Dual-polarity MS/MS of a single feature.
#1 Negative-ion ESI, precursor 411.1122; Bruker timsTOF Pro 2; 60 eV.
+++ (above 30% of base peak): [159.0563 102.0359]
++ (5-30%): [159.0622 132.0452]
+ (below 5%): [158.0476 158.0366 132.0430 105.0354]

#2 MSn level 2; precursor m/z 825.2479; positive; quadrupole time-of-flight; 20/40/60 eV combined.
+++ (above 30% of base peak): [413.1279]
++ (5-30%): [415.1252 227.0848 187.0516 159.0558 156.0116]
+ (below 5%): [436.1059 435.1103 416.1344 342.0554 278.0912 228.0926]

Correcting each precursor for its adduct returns 412.1195 from 411.1122 as [M-H]-; 412.1203 from 825.2479 as [2M+H]+.
Based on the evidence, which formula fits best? C20H20N4O4S
Formula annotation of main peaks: from the [M-H]- precursor, 159.0563 C9H7N2O-; 132.0452 C8H6NO-; 105.0354 C7H5O-; 102.0359 C7H4N-
Resolved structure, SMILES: O=C(Cc1n[nH]c(=O)c2ccccc12)Nc1ccc(S(=O)(=O)N2CCCC2)cc1
What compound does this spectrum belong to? 2-(4-oxo-3,4-dihydrophthalazin-1-yl)-N-[4-(pyrrolidine-1-sulfonyl)phenyl]acetamide
